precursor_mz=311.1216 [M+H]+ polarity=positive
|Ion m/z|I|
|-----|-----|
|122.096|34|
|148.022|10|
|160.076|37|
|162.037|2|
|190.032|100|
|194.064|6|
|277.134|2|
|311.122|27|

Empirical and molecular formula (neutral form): C18H18N2OS. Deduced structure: O=C(CSc1c[nH]c2ccccc12)Nc1cc(C)cc(C)c1. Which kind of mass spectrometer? Orbitrap ID-X. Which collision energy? NCE 15%.
